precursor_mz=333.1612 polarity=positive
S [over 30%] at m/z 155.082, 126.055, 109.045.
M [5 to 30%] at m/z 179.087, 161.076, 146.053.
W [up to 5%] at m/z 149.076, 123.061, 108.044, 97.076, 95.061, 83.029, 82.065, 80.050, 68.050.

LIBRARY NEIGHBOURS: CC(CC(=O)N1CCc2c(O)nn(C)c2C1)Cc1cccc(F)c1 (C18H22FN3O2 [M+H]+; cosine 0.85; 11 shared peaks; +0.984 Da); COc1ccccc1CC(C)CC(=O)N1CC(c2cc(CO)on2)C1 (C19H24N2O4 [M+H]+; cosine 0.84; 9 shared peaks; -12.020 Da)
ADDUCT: [M+H]+
FORMULA: C18H21FN2O3
RDBE: 9
GROUPS: amide, alcohol, benzene ring, aryl fluoride
SMILES: CC(CC(=O)N1CC(c2cc(CO)on2)C1)Cc1cccc(F)c1
INSTRUMENT: Bruker timsTOF Pro 2
COLLISION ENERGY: 40 eV
CCS: 179.2
